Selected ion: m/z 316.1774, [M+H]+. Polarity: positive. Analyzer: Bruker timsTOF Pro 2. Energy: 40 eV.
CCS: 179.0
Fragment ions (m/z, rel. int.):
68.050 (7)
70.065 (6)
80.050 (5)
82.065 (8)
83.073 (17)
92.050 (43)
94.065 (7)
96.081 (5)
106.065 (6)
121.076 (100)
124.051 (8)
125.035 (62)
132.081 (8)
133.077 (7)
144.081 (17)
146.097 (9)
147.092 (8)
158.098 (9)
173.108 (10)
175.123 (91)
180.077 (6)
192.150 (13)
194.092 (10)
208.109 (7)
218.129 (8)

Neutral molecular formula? C16H21N5O2. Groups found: amide; tertiary amine; pyridine; piperidine; imidazole. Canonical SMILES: Cn1cc(C(=O)NC2CCN(Cc3ccccn3)CC2)[nH]c1=O.
